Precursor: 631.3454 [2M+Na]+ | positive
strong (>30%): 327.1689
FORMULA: C17H24N2O3
INSTRUMENT: Bruker timsTOF Pro 2
COLLISION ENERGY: 20/40/60 eV combined
CCS: 253.0
